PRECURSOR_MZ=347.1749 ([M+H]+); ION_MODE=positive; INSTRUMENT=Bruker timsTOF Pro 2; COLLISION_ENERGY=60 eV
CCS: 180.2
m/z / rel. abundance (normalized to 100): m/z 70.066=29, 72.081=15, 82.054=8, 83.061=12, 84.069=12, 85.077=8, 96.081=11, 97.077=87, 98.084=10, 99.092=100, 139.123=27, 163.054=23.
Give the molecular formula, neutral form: C14H26N4O4S. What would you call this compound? 2-cyclopropyl-2-{4-[(4-methylpiperazin-1-yl)sulfonyl]piperazin-1-yl}acetic acid. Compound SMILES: CN1CCN(S(=O)(=O)N2CCN(C(C(=O)O)C3CC3)CC2)CC1.
